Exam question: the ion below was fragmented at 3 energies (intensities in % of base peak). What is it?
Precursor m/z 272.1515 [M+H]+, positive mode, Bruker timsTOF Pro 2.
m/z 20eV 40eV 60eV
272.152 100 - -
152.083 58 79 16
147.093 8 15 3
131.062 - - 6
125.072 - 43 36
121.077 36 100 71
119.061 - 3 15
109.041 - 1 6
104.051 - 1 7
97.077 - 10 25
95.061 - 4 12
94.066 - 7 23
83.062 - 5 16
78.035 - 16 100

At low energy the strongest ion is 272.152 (C14H18N5O+), but at high energy 78.035 (C5H4N+) outgrows it.
Question: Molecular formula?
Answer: C14H17N5O
Question: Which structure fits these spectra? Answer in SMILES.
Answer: c1(N2CCN(c3ccccn3)CC2)nccn(C)c1=O
